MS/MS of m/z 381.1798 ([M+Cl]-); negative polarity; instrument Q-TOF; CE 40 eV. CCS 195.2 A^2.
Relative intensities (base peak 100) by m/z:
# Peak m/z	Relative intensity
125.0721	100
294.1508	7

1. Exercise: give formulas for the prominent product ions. 125.0721 C6H9N2O-
2. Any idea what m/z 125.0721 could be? C6H9N2O-
3. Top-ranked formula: C17H26N6O2
4. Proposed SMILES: C1(c2n[nH]c(C3CC(OC)CN3Cc3noc(C(C)(C)C)n3)n2)CC1
